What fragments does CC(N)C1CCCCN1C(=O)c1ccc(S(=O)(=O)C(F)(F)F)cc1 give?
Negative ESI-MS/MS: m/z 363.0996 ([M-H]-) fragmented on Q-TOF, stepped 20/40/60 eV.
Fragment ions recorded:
large [above 30% of base peak]: 139.9938 [C6H4O2S-], 208.9888 [C7H4F3O2S-], 363.0998 [C15H18F3N2O3S-] | medium [5-30%]: 76.0324 [C6H4-], 82.9613, 132.9580 [CF3O2S-], 153.1041 | small [below 5%]: 162.0561
